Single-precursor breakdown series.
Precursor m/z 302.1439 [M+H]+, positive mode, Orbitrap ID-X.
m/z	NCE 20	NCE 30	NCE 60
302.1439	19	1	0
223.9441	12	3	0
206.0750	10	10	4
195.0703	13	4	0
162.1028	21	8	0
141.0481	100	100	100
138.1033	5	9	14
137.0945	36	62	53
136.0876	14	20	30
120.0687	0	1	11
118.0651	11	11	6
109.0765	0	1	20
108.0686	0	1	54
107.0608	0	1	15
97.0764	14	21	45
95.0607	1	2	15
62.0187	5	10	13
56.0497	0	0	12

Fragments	195.0703 C8H11N4S+; 138.1033 C7H12N3+; 137.0945 C7H11N3+; 136.0876 C7H10N3+; 120.0687 C7H8N2+; 109.0765 C6H9N2+; 108.0686 C6H8N2+; 107.0608 C6H7N2+
Formula	C15H19N5S
Smiles	Cc1ccc(NC(=S)NN(C)c2nc(C)cnc2C)cc1
Name	2-(3,6-dimethyl-2-pyrazinyl)-2-methyl-N-(4-methylphenyl)hydrazinecarbothioamide
